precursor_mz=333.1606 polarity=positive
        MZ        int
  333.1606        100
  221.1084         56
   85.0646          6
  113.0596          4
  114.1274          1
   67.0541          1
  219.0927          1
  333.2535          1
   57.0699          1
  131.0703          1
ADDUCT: [M+H]+
FORMULA: C18H21FN2O3
FRAGMENTS: 221.1084 C12H14FN2O+; 113.0596 C6H9O2+; 85.0646 C5H9O+
SMILES: O=C(C1CCCOC1)N1CCC(c2noc3cc(F)ccc23)CC1
INSTRUMENT: Orbitrap ID-X
COLLISION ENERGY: NCE 20%
